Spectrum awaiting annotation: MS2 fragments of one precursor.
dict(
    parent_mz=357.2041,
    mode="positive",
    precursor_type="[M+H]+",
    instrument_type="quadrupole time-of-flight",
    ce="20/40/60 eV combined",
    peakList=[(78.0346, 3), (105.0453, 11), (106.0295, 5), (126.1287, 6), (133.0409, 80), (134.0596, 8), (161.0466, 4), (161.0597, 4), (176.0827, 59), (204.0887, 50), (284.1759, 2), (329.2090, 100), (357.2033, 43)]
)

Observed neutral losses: CO (carbon monoxide) to 329.2090. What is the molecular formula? C18H24N6O2. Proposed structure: Cn1nnc2cc(C(=O)N3CCNC(=O)C3CC3CCCCC3)cnc21.
